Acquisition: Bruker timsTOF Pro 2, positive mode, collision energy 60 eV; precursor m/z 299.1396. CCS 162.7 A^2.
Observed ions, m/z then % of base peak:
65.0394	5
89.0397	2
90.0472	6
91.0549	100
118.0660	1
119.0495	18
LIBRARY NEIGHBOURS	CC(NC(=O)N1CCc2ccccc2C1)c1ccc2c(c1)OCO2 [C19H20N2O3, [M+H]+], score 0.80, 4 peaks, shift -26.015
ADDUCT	[M+H]+
FORMULA	C17H18N2O3
DIAGNOSTIC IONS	91.0549 = benzyl/tropylium
SMILES	CN(C)C(=O)c1cccc(COc2ccccc2C(N)=O)c1
